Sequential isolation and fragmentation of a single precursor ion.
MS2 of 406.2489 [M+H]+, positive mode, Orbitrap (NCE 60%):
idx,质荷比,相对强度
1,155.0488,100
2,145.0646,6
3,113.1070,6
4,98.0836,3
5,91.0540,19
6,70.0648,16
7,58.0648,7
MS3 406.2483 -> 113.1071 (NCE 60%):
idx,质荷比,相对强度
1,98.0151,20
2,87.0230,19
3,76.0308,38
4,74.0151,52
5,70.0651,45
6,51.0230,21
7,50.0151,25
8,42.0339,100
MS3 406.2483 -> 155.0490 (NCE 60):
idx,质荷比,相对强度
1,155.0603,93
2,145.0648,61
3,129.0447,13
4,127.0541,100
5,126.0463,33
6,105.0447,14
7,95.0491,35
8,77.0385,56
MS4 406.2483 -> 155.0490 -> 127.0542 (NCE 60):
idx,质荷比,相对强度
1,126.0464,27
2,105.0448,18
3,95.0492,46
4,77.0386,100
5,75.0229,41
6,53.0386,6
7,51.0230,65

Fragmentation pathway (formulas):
C25H32N3O2+ -(C19H19NO2)-> C6H13N2+
C25H32N3O2+ -(C14H25N3O)-> C11H7O+ -(CO)-> C10H7+
Anyone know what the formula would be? C25H31N3O2
Structure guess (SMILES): C1CN(CC#CCOC2CCN(C(=O)c3cccc4ccccc34)CC2)CCN1C
Identified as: 1-methyl-4-(4-{[1-(naphthalene-1-carbonyl)piperidin-4-yl]oxy}but-2-yn-1-yl)piperazine
